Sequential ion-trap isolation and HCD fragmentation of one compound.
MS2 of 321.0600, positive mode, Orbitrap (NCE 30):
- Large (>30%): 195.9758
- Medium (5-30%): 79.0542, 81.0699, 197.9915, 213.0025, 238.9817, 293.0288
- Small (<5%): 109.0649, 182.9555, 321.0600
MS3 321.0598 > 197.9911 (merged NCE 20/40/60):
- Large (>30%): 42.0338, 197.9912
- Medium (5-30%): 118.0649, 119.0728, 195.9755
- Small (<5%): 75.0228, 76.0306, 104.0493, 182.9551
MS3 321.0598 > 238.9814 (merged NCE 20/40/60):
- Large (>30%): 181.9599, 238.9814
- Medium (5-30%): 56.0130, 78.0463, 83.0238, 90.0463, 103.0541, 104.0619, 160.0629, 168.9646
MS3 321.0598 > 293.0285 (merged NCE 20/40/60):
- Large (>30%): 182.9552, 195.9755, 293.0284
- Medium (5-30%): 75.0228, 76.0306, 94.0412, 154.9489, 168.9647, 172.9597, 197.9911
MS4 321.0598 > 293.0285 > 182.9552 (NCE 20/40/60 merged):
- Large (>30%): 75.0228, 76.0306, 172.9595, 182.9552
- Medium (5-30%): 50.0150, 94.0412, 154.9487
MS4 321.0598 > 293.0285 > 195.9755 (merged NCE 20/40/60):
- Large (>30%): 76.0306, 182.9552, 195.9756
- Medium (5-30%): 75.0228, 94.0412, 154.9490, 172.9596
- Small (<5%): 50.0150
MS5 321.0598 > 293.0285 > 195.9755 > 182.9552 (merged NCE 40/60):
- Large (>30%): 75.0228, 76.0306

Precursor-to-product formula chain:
C15H18BrN2O+ -(C7H9NO)-> C8H9BrN+
C15H18BrN2O+ -(C6H10)-> C9H8BrN2O+
C15H18BrN2O+ -(C2H4)-> C13H14BrN2O+ -(C5H7NO)-> C8H7BrN+
How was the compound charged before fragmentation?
[M+H]+
MolecularFormula:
C15H17BrN2O
Give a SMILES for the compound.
CC(=NNC(=O)C1CC12CCC2)c1ccc(Br)cc1
